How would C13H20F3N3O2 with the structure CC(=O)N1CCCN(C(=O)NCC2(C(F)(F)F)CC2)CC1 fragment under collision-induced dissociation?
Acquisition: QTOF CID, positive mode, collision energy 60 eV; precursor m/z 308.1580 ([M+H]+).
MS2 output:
strong (>30%): 84.0816 [C5H10N+] 99.0558 [C4H7N2O+] 99.0924 [C5H11N2+] 100.0765 [C5H10NO+] 101.1081 [C5H13N2+] 127.0871 [C6H11N2O+]
medium (5-30%): 70.0291 [C3H4NO+] 71.0611 [C3H7N2+] 73.0771 [C3H9N2+] 77.0210 [C3H3F2+] 82.0658 [C5H8N+] 83.0302 84.0453 [C4H6NO+] 85.0771 [C4H9N2+] 98.0844 [C5H10N2+] 103.0357 [C5H5F2+]
weak (<5%): 72.0456 [C3H6NO+] 86.0611 [C4H8NO+] 126.0912 [C7H12NO+] 169.0977 [C8H13N2O2+]
Collision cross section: 160.5
